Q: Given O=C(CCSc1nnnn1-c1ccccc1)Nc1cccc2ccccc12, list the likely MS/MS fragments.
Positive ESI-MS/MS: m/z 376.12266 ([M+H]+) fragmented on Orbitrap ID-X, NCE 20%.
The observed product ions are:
{198.09129, 100}; {233.04924, 18}; {151.03227, 15}; {230.06343, 8}; {55.01786, 5}; {142.06501, 3}
